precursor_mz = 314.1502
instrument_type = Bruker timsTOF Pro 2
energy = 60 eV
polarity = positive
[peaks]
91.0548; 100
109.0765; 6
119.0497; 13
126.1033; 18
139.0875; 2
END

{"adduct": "[M+H]+", "neutral_mass": "313.1426", "formula": "C17H19N3O3", "fragments": "126.1033 C6H12N3+; 119.0497 C8H7O+; 109.0765 C6H9N2+; 91.0548 C7H7+", "smiles": "Cc1nc(C2CCCN(C(=O)C3COc4ccccc43)C2)no1"}
